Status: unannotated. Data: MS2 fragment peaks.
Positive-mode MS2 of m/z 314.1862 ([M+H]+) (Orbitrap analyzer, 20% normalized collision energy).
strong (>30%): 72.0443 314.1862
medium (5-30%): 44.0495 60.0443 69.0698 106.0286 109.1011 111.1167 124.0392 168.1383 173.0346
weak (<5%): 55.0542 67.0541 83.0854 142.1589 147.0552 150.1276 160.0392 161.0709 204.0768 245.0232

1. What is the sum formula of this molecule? C18H23N3O2
2. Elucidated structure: CN(CCC1CCCCC1)C(=O)c1cc(-c2cccnc2)on1
